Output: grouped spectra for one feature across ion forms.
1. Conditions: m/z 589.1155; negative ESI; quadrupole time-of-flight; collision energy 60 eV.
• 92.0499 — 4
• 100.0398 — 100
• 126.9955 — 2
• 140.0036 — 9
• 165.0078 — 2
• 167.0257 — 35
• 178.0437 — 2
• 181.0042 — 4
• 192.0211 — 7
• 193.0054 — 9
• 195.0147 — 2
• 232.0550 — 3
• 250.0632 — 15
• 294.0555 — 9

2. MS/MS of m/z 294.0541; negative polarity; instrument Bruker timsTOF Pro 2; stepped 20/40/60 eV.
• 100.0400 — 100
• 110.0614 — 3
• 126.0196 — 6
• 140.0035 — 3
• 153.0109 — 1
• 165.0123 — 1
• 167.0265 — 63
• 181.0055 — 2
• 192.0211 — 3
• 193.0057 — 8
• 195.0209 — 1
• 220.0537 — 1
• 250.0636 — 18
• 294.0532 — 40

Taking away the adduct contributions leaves 295.0614 from 589.1155 as [2M-H]-; 295.0614 from 294.0541 as [M-H]-.
{"formula": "C14H14ClNO4", "fragments": "from the [2M-H]- precursor, 250.0632 C13H13ClNO2-; 193.0054 C10H6ClO2-; 192.0211 C10H7ClNO-; 100.0398 C4H6NO2-; 92.0499 C6H6N-", "smiles": "O=C(NC1(C(=O)O)CC1)C1COc2ccc(Cl)cc2C1", "name": "1-(6-chloro-3,4-dihydro-2H-1-benzopyran-3-amido)cyclopropane-1-carboxylic acid"}
